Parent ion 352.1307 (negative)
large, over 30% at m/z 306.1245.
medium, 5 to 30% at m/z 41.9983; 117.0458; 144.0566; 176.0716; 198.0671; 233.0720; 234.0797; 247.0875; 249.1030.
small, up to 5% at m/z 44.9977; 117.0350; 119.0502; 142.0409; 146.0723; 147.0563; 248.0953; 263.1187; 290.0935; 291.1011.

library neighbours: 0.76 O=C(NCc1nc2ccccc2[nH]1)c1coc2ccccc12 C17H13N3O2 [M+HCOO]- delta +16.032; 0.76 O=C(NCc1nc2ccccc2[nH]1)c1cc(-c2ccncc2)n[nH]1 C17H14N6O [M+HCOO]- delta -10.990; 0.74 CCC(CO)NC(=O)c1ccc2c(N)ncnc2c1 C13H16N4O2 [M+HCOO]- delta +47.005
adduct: [M+HCOO]-
neutral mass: 307.1321
candidate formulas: C11H17N9S (-0.9 ppm), C18H17N3O2 (+1.4 ppm), C8H18FN9OS (-4.6 ppm); 18 CHNOPSFCl formulas within 5 ppm
formula: C18H17N3O2
diagnostic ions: 41.9983 = cyanate
groups: lactam; methoxy; aniline nitrogen; benzene ring
smiles: COc1ccc(C2Nc3ccccc3NC3=C2C(=O)NC3)cc1
instrument: Orbitrap ID-X, MSn scans merged into one pseudo-MS2
collision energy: NCE 15/20/40/60 merged
